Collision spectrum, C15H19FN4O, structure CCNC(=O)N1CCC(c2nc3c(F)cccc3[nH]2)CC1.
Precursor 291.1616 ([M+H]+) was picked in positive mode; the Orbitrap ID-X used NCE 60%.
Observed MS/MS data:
strong (>30%): 175.0667 [C10H8FN2+] 188.0745 [C11H9FN2+] 203.0980 [C12H12FN2+]
medium (5-30%): 82.0651 [C5H8N+] 149.0510 [C8H6FN2+] 174.0589 [C10H7FN2+] 176.0746 [C10H9FN2+] 187.0667 [C11H8FN2+]
